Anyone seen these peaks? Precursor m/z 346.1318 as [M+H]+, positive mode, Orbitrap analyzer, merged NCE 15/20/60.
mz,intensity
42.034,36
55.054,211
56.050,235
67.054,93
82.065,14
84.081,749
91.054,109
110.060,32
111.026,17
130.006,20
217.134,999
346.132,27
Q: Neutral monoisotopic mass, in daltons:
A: 345.1244
Q: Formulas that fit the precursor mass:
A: C18H20ClN3O2 (+0.3 ppm), C10H24ClN5O4S (+2.2 ppm), C9H24N5O5PS (+2.7 ppm), C12H21F2NO8 (+2.9 ppm), C15H21ClFN3O3 (-3.0 ppm); 31 CHNOPSFCl formulas within 5 ppm
Q: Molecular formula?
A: C18H20ClN3O2
Q: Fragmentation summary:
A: 217.134 C13H17N2O+; 110.060 C6H8NO+; 91.054 C7H7+; 84.081 C5H10N+; 67.054 C5H7+; 56.050 C3H6N+; 55.054 C4H7+; 42.034 C2H4N+
Q: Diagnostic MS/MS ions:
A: 91.054 = benzyl/tropylium, 84.081 = tetrahydropyridinium (piperidine type)
Q: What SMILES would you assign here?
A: O=C(NCc1ccccc1)N1CCC(Oc2ncccc2Cl)CC1
